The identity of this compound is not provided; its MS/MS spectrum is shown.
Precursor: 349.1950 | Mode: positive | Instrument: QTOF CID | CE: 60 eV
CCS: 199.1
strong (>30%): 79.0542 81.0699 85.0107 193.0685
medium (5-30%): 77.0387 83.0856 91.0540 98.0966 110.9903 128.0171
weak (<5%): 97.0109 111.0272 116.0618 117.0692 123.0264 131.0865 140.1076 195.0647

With [M+H]+ as the ion type, we get M = 349.1950 - 1.0073 = 348.1877.
Accurate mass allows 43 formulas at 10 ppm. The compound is C19H28N2O2S (+1.6 ppm, 7 rings plus double bonds).
Fragment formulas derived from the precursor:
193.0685 C11H13OS+, loss of C8H16N2O
128.0171 C5H6NOS+, loss of C14H23NO
110.9903 C5H3OS+, loss of C14H26N2O
98.0966 C6H12N+, loss of C13H17NO2S
85.0107 C4H5S+, loss of C15H24N2O2
83.0856 C6H11+, loss of C13H18N2O2S
81.0699 C6H9+, loss of C13H20N2O2S
79.0542 C6H7+, loss of C13H22N2O2S
77.0387 C6H5+, loss of C13H24N2O2S
These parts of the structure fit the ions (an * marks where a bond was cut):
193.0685 *C(=O)c1csc(C2CCCCC2)c1
128.0171 *NC(=O)c1csc(*)c1
110.9903 *C(=O)c1csc(*)c1
85.0107 *c1csc(*)c1
The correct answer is 5-cyclohexyl-N-(4-acetamidocyclohexyl)thiophene-3-carboxamide, C19H28N2O2S, SMILES CC(=O)NC1CCC(NC(=O)c2csc(C3CCCCC3)c2)CC1.
